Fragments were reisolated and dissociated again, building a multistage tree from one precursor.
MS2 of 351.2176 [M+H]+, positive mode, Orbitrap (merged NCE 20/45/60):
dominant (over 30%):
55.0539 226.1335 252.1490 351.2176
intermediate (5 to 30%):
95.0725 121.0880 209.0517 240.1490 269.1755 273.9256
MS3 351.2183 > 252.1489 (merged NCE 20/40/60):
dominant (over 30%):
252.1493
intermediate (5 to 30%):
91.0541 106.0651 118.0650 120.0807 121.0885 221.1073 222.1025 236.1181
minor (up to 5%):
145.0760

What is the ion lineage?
C21H27N4O+ -(C5H9NO)-> C16H18N3+
FORMULA: C21H26N4O
SMILES: Cc1ccccc1Nc1nccc(C2CCCN(C(=O)C3CCC3)C2)n1
